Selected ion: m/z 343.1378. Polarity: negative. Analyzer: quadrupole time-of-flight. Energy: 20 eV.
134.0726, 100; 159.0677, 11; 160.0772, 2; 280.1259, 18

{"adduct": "[M-H]-", "formula": "C18H18F2N4O", "smiles": "O=C(Nc1ccc(C2CC2)nn1)NC1(c2c(F)cccc2F)CCC1"}
